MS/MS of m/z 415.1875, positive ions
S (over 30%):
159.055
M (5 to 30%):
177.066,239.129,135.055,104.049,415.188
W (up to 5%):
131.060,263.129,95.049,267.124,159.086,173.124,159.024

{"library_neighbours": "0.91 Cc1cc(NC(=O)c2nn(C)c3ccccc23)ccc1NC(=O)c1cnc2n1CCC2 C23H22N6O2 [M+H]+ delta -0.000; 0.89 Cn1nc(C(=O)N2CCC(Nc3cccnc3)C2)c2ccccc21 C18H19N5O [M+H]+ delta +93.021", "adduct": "[M+H]+", "formula": "C23H22N6O2", "fragments": "239.129 C14H15N4+; 177.066 C9H9N2O2+; 159.055 C9H7N2O+; 135.055 C7H7N2O+; 104.049 C7H6N+", "smiles": "Cc1cc(NC(=O)c2nn(C)c3ccccc23)ccc1NC(=O)c1cnn2c1CCC2", "instrument": "Orbitrap ID-X", "collision_energy": "NCE 20/30/60 merged"}
